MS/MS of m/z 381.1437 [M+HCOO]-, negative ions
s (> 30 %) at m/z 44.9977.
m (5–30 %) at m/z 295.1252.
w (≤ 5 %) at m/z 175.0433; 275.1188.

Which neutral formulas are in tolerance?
C10H21ClF4N6 (+0.8 ppm), C18H19F3N2O (+1.6 ppm), C15H21ClN6O (-3.1 ppm); 26 CHNOPSFCl formulas within 5 ppm
Provide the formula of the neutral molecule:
C18H19F3N2O
Write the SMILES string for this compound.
C(NC(=O)CC(c1ccccc1)C(F)(F)F)C(N)c1ccccc1
Which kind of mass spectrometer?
Orbitrap ID-X
Which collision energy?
NCE 20%
